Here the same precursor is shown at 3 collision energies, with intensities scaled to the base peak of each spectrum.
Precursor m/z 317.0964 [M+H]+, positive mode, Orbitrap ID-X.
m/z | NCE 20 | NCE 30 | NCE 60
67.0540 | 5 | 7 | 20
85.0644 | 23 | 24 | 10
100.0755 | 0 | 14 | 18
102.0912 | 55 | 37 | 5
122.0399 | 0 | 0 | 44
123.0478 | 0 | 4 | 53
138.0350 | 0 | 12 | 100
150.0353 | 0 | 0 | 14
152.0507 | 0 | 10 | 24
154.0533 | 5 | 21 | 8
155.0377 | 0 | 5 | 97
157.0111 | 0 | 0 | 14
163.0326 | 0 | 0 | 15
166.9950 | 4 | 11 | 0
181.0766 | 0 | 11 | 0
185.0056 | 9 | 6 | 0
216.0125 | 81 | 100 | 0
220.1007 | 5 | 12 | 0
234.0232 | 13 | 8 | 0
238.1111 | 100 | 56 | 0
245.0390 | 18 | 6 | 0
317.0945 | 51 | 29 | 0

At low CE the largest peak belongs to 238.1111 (C12H15FN2O2+); by high CE, 138.0350 (C7H5FNO+) is largest.
1. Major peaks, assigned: 245.0390 C9H10FN2O3S+, 238.1111 C12H15FN2O2+, 216.0125 C8H7FNO3S+, 181.0766 C9H10FN2O+, 152.0507 C8H7FNO+, 150.0353 C8H5FNO+, 138.0350 C7H5FNO+, 122.0399 C7H5FN+
2. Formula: C13H17FN2O4S
3. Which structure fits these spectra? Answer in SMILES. CS(=O)(=O)Nc1ccc(F)cc1C(=O)NC1CCOCC1
